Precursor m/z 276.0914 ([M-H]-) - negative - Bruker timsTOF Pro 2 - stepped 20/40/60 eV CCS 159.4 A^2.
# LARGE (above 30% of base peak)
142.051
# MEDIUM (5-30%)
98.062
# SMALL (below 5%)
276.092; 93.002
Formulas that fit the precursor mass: C11H19NO5S (+1.0 ppm), C10H17FN3O3P (-1.7 ppm), C14H16ClN3O (+1.8 ppm), C6H14F3N5O4 (-4.0 ppm), C11H16FNO6 (+9.1 ppm); 27 CHNOPSFCl formulas within 10 ppm
Give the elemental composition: C11H19NO5S
Elemental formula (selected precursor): C11H18NO5S-
Interpreted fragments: 142.051 C6H8NO3-; 98.062 C5H8NO-; 93.002 C2H5O2S-
Resolved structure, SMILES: CCS(=O)(=O)CC(C)N(C)C(=O)C1CC1C(=O)O
